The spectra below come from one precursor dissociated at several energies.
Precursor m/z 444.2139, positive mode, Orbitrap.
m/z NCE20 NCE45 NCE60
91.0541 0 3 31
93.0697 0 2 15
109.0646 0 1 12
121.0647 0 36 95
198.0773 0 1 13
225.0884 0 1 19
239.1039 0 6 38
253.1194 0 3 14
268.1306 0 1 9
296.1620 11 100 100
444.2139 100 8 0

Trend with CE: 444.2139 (C24H26N7O2+) dominant early, 296.1620 (C15H18N7+) dominant late.
- Ionized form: [M+H]+
- Note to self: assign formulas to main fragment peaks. 296.1620 C15H18N7+; 253.1194 C13H13N6+; 239.1039 C12H11N6+; 225.0884 C11H9N6+; 198.0773 C10H8N5+; 121.0647 C8H9O+; 109.0646 C7H9O+; 93.0697 C7H9+
- Composition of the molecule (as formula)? C24H25N7O2
- Write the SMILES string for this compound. COc1ccccc1CC(=O)N1CCCN(c2ccc3nnc(-c4cccnc4)n3n2)CC1
